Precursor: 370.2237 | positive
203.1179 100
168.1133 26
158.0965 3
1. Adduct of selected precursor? [M+H]+
2. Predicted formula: C20H27N5O2
3. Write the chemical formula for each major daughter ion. 203.1179 C12H15N2O+; 168.1133 C8H14N3O+; 158.0965 C11H12N+
4. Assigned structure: Cc1noc(C2CCCN(C(=O)NCC3CCN(c4ccccc4)C3)C2)n1
5. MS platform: Orbitrap ID-X
6. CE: NCE 30%
